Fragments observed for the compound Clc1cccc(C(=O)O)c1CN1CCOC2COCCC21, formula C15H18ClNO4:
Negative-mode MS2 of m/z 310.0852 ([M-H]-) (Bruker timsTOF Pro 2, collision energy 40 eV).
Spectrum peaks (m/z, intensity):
92.0489 <336>(C6H6N-)  106.0682 <65>  107.0692 <37>  116.0504 <142>(C8H6N-)  125.0155 <957>(C7H6Cl-)  128.0481 <39>  135.0831 <62>  152.0274 <999>(C8H7ClN-)  202.0441 <102>  204.0587 <388>(C12H11ClN-)  208.0547 <47>
